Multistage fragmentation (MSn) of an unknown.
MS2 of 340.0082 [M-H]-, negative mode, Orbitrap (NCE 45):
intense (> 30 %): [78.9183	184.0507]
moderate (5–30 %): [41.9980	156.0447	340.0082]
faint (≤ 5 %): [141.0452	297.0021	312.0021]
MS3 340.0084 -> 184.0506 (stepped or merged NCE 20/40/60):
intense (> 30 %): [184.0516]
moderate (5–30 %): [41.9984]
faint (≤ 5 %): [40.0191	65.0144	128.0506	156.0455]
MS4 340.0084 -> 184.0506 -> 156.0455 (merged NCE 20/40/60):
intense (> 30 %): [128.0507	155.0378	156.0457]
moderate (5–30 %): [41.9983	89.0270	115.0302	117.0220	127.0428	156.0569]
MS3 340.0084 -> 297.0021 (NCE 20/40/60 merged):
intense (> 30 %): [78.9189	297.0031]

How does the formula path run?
C16H11BrN3O- -(C6H5Br)-> C10H6N3O- -(N2)-> C10H6NO-
C16H11BrN3O- -(CHNO)-> C15H10BrN2-
Assigned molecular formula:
C16H12BrN3O
Molecular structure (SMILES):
O=C(Nc1ccc(-c2ccn[nH]2)cc1)c1ccc(Br)cc1
